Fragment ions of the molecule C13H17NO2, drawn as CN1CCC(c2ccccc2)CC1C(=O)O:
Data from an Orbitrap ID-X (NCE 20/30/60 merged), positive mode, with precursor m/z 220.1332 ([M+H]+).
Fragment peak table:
mz,intensity,formula
220.133,98,C13H18NO2+
174.128,100,C12H16N+
70.065,88,C4H8N+
42.034,18,C2H4N+
